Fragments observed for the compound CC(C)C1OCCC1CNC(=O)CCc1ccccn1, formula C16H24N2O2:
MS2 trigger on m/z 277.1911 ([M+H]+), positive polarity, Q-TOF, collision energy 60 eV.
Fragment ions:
- small, <5%: 77.039 [C6H5+]	79.054 [C6H7+]
- medium, 5-30%: 134.061 [C8H8NO+]
- large, >30%: 106.065 [C7H8N+]	78.034 [C5H4N+]
